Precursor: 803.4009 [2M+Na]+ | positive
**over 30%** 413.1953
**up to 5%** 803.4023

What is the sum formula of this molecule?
C23H26N4O2
Which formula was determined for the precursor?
C46H52N8NaO4+
How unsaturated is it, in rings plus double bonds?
13
Instrument:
Bruker timsTOF Pro 2
CE:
20 eV
CCS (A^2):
285.6
